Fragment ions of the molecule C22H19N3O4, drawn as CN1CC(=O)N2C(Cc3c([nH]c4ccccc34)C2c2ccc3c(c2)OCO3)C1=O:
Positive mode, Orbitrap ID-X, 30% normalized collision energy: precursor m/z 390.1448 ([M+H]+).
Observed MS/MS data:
130.065 5 C9H8N+
135.044 75 C8H7O2+
169.076 22 C11H9N2+
197.070 10 C12H9N2O+
232.074 3 C16H10NO+
233.083 7 C16H11NO+
240.113 31 C14H14N3O+
250.086 10 C16H12NO2+
262.086 24 C17H12NO2+
263.092 17 C17H13NO2+
264.100 9 C17H14NO2+
268.108 100 C15H14N3O2+
274.086 4 C18H12NO2+
302.081 11 C19H12NO3+
